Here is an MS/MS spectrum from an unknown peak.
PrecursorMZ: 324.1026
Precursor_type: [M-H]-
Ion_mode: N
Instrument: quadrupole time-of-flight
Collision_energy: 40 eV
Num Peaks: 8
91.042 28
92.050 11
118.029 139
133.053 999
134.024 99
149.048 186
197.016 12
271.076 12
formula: C14H19N3O4S
smiles: COCCN(CCC#N)S(=O)(=O)c1ccc(NC(C)=O)cc1
